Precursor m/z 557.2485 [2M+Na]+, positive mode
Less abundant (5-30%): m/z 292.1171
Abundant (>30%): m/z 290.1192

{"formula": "C14H21NO2S", "fragments": "290.1192 C14H21NNaO2S+", "instrument": "Bruker timsTOF Pro 2", "collision_energy": "20 eV", "ccs": "247.0"}
